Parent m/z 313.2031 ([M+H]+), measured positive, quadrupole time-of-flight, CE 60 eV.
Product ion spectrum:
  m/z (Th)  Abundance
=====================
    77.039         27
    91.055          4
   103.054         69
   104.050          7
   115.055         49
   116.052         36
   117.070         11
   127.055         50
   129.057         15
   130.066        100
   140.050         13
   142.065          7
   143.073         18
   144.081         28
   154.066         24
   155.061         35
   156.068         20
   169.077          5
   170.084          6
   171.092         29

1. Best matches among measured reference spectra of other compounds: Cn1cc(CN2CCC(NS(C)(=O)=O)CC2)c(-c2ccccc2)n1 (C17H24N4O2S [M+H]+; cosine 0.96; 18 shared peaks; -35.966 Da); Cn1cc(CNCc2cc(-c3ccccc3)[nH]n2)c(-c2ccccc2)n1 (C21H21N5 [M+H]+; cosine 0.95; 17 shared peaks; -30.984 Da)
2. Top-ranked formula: C18H24N4O
3. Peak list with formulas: 171.092 C11H11N2+; 156.068 C10H8N2+; 155.061 C10H7N2+; 154.066 C11H8N+; 142.065 C10H8N+; 140.050 C10H6N+; 104.050 C7H6N+; 77.039 C6H5+
4. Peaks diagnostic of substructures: 77.039 = phenyl
5. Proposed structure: C1CCCC1N(CC(N)=O)Cc1cn(C)nc1-c1ccccc1
